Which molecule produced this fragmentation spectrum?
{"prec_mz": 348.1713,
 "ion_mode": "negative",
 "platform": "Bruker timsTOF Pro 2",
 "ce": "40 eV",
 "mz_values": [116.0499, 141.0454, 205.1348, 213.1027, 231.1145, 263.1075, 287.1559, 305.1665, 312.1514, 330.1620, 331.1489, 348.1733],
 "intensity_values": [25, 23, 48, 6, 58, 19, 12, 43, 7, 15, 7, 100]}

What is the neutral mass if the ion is [M-H]-? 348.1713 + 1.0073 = 349.1786 Da.
Within 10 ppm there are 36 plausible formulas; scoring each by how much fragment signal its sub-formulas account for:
C11H21F2N9O2 -0.1 ppm, 86%
C21H23N3O2 -1.3 ppm, 95%
C14H20FN9O +3.1 ppm, 90%
C18H24FN3O3 -4.6 ppm, 90%
C11H24FN9OS -6.5 ppm, 84%
Top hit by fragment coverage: C21H23N3O2 [-1.3 ppm, RDBE 12]
My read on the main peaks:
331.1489 C21H19N2O2-, loss of ammonia (H3N)
330.1620 C21H20N3O-, loss of water (H2O)
312.1514 C21H18N3-, loss of two waters (H4O2)
231.1145 C13H15N2O2-, loss of C8H7N
205.1348 C12H17N2O-, loss of C9H5NO
141.0454 C9H5N2-, loss of C12H17NO2
116.0499 C8H6N-, loss of C13H16N2O2
These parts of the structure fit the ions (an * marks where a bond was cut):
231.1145 *C(=O)Nc1ccc(C)c(NC(=O)C(C)(C)C)c1
205.1348 *Nc1ccc(C)c(NC(=O)C(C)(C)C)c1
116.0499 *c1cccc2cc[nH]c12
Here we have N-[3-(2,2-dimethylpropanamido)-4-methylphenyl]-1H-indole-7-carboxamide, C21H23N3O2, whose SMILES is Cc1ccc(NC(=O)c2cccc3cc[nH]c23)cc1NC(=O)C(C)(C)C.
